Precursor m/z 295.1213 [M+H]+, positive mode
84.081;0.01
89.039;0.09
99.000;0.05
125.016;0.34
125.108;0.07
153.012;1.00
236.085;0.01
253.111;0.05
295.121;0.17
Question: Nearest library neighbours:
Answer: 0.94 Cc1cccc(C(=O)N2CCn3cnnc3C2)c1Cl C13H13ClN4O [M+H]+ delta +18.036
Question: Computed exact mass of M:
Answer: 294.1135
Question: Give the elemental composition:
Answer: C15H19ClN2O2
Question: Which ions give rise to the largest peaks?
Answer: 253.111 C13H18ClN2O+, 153.012 C8H6ClO+, 125.108 C7H13N2+, 125.016 C7H6Cl+, 89.039 C7H5+
Question: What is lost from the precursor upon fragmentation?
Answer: C2H2O (ketene) to 253.111
Question: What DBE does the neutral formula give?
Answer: 7
Question: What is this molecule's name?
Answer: N-{[1-(2-chloro-4-methylbenzoyl)pyrrolidin-3-yl]methyl}acetamide
Question: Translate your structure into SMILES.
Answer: CC(=O)NCC1CCN(C(=O)c2ccc(C)cc2Cl)C1
Question: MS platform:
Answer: Bruker timsTOF Pro 2
Question: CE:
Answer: stepped 20/40/60 eV
Question: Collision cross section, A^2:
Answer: 163.7
